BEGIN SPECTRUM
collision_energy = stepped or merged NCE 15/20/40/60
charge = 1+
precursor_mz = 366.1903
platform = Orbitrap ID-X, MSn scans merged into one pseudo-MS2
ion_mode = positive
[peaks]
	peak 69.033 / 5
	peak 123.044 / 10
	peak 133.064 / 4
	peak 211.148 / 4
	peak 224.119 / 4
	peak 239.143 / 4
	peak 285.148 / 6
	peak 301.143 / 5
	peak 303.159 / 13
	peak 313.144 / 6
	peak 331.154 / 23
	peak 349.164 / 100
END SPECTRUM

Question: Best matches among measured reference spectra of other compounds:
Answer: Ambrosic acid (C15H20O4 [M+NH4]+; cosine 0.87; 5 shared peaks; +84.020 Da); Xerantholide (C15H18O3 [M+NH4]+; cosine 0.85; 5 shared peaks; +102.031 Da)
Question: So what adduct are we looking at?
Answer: [M+NH4]+
Question: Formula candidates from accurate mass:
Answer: C17H26F2O3S (-1.7 ppm), C19H24O6 (-2.3 ppm), C12H24N6O4S (-4.3 ppm); 30 CHNOPSFCl formulas within 5 ppm
Question: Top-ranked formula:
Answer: C19H24O6
Question: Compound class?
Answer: Lipids and lipid-like molecules > Steroids and steroid derivatives > Steroid lactones
Question: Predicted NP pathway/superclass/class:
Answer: Terpenoids > Triterpenoids
Question: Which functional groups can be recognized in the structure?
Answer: lactone, ketone, alcohol
Question: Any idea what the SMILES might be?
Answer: CC1=CC(=O)C(O)C2(C)C1CC(=O)C1(C)C3C(=O)OC(C3C)C(O)C12
Question: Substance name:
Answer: Eurycomalactone
Question: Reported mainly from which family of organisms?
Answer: Simaroubaceae
